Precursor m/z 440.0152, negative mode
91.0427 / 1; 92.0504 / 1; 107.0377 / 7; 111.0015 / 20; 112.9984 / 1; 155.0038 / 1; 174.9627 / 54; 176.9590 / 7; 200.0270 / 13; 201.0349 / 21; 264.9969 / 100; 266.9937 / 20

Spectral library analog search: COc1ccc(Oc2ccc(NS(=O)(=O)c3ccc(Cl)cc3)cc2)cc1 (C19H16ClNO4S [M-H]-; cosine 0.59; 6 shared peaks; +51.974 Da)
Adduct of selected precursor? [M-H]-
Neutral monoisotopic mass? 441.0220
Predicted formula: C17H16ClN3O5S2
What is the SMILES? Cc1noc(NS(=O)(=O)c2ccc(NS(=O)(=O)c3ccc(Cl)cc3)cc2)c1C
Name: 4-(4-chlorobenzenesulfonamido)-N-(3,4-dimethyl-1,2-oxazol-5-yl)benzene-1-sulfonamide
MS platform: Bruker timsTOF Pro 2
Collision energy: 60 eV
CCS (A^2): 192.4
